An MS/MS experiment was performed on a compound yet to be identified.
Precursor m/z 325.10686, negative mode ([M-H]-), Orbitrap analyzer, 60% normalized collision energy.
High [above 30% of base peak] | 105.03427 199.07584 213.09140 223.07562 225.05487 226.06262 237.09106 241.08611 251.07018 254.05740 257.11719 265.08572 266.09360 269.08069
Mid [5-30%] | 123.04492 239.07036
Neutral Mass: 326.1154
Precursor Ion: C19H17O5-
Fragments: 269.08069 C16H13O4-; 265.08572 C17H13O3-; 225.05487 C14H9O3-
Formula: C19H18O5
Rdbe: 11
Class: Phenylpropanoids and polyketides > Depsides and depsidones
Np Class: Polyketides; Aromatic polyketides
Groups: lactone, phenol, benzene ring
Smiles: Cc1c(O)cc(C(C)=CC)c2c1OC(=O)c1c(C)cc(O)cc1O2
Name: Unguinol
Main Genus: Aspergillus
